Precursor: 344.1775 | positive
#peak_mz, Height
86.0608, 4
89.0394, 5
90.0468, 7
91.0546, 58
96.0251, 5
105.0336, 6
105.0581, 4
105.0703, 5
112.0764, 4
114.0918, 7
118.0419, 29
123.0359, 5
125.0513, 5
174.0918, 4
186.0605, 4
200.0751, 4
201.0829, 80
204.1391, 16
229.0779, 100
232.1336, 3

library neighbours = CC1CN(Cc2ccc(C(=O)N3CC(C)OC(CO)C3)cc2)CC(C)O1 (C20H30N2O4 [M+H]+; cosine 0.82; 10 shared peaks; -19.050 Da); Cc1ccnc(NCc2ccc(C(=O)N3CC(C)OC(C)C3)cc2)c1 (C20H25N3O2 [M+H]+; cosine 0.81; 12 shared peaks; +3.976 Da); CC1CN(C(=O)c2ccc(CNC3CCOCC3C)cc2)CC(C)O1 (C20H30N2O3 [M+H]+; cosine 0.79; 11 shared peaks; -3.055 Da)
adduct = [M+H]+
formula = C19H22FN3O2
precursor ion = C19H23FN3O2+
smiles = c1cc(NCc2ccc(C(=O)N3CC(C)OC(C)C3)cc2)ncc1F
instrument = Bruker timsTOF Pro 2
collision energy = 40 eV
ccs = 190.2
